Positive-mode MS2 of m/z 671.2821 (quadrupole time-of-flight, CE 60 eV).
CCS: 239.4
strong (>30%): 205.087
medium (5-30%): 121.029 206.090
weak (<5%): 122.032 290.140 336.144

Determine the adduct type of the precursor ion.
[2M+H]+
Proposed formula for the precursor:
C34H43N2O12+
Give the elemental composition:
C17H21NO6
Structural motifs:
carboxylic acid, amide, benzene ring, morpholine
What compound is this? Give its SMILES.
C1(COc2cccc(C(=O)N3CCOC(C(=O)O)C3)c2)CCCO1
